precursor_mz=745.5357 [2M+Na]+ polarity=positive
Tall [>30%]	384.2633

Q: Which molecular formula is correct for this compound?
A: C21H35N3O2
Q: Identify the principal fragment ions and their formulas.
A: 384.2633 C21H35N3NaO2+
Q: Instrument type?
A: Bruker timsTOF Pro 2
Q: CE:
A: 60 eV
Q: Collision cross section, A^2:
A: 284.4
